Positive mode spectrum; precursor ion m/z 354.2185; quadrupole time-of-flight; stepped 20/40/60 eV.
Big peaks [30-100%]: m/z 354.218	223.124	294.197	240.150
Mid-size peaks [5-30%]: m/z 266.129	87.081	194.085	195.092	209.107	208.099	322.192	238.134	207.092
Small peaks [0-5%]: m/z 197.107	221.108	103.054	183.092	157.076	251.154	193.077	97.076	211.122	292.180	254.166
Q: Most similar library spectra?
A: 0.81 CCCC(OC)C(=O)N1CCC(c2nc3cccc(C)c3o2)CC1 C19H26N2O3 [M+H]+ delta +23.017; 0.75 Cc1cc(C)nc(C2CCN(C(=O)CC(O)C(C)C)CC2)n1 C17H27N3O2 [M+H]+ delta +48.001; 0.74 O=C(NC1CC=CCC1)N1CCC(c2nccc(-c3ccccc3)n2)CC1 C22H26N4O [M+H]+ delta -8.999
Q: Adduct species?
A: [M+H]+
Q: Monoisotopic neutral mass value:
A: 353.2103
Q: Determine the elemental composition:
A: C21H27N3O2
Q: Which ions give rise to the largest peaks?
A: 294.197 C19H24N3+; 240.150 C15H18N3+; 223.124 C15H15N2+
Q: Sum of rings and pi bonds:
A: 10
Q: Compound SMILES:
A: CCCC(OC)C(=O)N1CCC(c2nccc(-c3ccccc3)n2)CC1
